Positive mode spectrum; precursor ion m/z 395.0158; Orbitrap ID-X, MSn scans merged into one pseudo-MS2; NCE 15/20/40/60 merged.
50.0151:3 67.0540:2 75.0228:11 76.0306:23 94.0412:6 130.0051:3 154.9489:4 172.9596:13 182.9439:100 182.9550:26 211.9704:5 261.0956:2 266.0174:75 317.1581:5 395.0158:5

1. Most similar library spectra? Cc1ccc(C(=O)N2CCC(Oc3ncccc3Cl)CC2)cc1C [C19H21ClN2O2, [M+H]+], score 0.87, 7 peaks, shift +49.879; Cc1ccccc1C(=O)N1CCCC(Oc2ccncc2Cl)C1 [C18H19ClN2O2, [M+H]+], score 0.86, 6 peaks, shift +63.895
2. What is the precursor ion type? [M+H]+
3. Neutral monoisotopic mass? 394.0084
4. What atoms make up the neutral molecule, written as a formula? C17H16BrClN2O2
5. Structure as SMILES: O=C(c1ccc(Br)cc1)N1CCC(Oc2ccc(Cl)cn2)CC1
